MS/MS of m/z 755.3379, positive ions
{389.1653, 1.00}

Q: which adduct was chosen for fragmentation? [2M+Na]+. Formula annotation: C19H24F2N2O3. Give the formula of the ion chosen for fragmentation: C38H48F4N4NaO6+. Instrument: Bruker timsTOF Pro 2. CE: stepped 20/40/60 eV. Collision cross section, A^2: 262.0.
